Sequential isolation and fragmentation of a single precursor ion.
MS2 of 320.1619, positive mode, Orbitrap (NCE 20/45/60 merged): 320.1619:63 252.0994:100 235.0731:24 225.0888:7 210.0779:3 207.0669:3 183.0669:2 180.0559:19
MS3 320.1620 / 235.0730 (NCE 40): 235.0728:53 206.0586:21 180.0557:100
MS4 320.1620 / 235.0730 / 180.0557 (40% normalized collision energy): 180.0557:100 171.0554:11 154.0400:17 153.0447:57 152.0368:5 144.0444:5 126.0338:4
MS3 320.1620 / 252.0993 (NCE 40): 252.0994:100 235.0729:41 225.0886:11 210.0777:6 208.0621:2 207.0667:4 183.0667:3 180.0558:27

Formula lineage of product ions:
C17H18N7+, minus C5H11N gives C12H7N6+, minus CHN3 gives C11H6N3+
C17H18N7+, minus C5H8 gives C12H10N7+
- What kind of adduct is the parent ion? [M+H]+
- What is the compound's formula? C17H17N7
- What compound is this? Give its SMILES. Nc1ncnc2c1c(-c1cnc3[nH]ccc3c1)nn2C1CCCC1
